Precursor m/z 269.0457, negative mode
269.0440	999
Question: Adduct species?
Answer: [M-H]-
Question: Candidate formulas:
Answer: C7H12ClFN4O4 (-0.5 ppm), C15H10O5 (+0.6 ppm), C12H11FO6 (-3.7 ppm); 19 CHNOPSFCl formulas within 5 ppm
Question: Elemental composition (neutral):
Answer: C15H10O5
Question: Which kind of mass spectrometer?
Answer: Orbitrap ID-X
Question: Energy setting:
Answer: NCE 20
